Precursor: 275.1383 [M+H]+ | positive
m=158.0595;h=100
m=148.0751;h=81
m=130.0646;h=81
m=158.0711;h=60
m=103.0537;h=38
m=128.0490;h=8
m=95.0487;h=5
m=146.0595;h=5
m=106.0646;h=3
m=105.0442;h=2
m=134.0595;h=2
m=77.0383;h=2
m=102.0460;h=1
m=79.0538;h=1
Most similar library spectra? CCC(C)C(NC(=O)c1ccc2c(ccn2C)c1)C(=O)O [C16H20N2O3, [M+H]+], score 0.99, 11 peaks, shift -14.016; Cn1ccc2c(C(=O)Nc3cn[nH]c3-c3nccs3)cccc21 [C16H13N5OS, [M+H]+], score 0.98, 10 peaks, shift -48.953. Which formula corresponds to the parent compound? C15H18N2O3. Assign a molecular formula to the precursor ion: C15H19N2O3+. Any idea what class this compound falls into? Carboxylic acids and derivatives. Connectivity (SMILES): CC(C)C(NC(=O)c1ccc2c(ccn2C)c1)C(=O)O. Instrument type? Orbitrap ID-X. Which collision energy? 60% (normalized).
